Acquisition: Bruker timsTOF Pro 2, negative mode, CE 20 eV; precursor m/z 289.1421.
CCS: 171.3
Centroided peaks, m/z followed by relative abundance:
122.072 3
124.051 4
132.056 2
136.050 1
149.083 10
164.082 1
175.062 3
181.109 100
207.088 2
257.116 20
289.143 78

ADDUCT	[M-H]-
NEUTRAL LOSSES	CH4O (methanol) to 257.116
FORMULA	C13H18N6O2
RDBE	8
GROUPS	amide, methoxy, pyrrolidine, pyrazole
SMILES	COC1CC(c2nc(C)n[nH]2)N(C(=O)c2cn[nH]c2C)C1
